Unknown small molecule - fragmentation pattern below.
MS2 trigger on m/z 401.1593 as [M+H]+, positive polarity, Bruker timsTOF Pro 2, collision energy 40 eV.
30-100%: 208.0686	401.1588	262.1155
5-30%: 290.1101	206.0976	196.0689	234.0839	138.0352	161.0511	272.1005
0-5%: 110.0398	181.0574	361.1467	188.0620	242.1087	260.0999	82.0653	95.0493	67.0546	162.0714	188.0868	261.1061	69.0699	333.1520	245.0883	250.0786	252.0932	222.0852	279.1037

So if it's [M+H]+, the molecule itself is 401.1593 - 1.0073 = 400.1520 Da.
Accurate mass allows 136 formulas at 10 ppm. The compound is C21H19F3N4O (+2.3 ppm, 13 rings plus double bonds).
Taking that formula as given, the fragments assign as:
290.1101 C15H14F2N3O+, loss of C6H6FN
262.1155 C14H14F2N3+, loss of C7H6FNO
234.0839 C12H10F2N3+, loss of C9H10FNO
208.0686 C10H8F2N3+, loss of C11H12FNO
206.0976 C12H13FNO+, loss of C9H7F2N3
Pieces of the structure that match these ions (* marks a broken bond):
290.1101 *C(=O)C1CCN(c2nc(C(F)F)nc3ccccc23)CC1
262.1155 *C1CCN(c2nc(C(F)F)nc3ccccc23)CC1
206.0976 *CCC(CC*)C(=O)Nc1ccc(F)cc1
We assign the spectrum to 1-[2-(difluoromethyl)quinazolin-4-yl]-N-(4-fluorophenyl)piperidine-4-carboxamide, formula C21H19F3N4O, SMILES c1cc(NC(=O)C2CCN(c3nc(C(F)F)nc4ccccc34)CC2)ccc1F.
